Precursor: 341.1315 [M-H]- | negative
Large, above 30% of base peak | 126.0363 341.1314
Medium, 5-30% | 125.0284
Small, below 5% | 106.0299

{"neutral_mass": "342.1380", "formula": "C19H19FN2O3", "smiles": "CC(=O)N1CC(CCC(=O)Nc2cc(F)ccc2O)c2ccccc21", "instrument": "Bruker timsTOF Pro 2", "collision_energy": "20/40/60 eV combined", "ccs": "178.1"}
